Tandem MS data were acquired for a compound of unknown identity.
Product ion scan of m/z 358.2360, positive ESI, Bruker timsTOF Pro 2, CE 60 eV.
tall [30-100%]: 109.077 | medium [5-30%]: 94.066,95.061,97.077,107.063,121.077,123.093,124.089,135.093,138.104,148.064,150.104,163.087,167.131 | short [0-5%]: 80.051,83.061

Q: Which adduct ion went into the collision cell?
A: [M+H]+
Q: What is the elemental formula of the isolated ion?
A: C18H28N7O+
Q: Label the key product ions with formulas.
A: 138.104 C7H12N3+, 123.093 C7H11N2+, 109.077 C6H9N2+
Q: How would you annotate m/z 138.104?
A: C7H12N3+
Q: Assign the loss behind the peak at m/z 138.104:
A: C11H16N4O
Q: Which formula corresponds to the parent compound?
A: C18H27N7O
Q: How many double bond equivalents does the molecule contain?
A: 9
Q: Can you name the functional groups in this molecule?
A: amide; secondary amine; aniline nitrogen; piperazine; pyrrolidine; pyrazole
Q: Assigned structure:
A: Cc1c(C2CNCC2C(=O)N2CCN(c3cnn(C)c3)CC2)cnn1C
Q: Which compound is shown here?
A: 1-[(3R,4S)-4-(1,5-dimethyl-1H-pyrazol-4-yl)pyrrolidine-3-carbonyl]-4-(1-methyl-1H-pyrazol-4-yl)piperazine
